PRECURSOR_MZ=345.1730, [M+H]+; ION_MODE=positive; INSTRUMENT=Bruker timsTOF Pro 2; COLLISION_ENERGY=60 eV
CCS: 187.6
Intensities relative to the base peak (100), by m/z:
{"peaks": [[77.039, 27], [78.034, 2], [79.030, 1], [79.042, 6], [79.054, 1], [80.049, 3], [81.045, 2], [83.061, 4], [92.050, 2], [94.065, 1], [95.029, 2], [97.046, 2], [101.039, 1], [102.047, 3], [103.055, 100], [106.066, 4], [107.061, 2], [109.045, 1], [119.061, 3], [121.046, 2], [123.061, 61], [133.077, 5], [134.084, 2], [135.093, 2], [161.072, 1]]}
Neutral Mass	344.1649
Formula	C18H21FN4O2
Rdbe	10
Groups	ester, methoxy, tertiary amine, benzene ring, piperazine, aryl fluoride
Smiles	COC(=O)c1ccc(N2CCN(C(C)c3cccc(F)c3)CC2)nn1
